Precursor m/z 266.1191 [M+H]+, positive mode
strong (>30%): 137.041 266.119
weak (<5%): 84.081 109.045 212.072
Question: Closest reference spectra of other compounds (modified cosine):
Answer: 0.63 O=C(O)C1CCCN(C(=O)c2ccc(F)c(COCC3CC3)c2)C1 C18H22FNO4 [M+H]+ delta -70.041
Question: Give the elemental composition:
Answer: C14H16FNO3
Question: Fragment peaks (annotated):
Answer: 212.072 C10H11FNO3+, 137.041 C8H6FO+
Question: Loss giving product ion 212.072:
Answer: C4H6
Question: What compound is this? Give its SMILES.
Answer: Cc1ccc(C(=O)N(CC(=O)O)CC2CC2)cc1F
Question: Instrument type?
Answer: Bruker timsTOF Pro 2
Question: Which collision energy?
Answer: 20 eV
Question: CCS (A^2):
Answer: 157.9
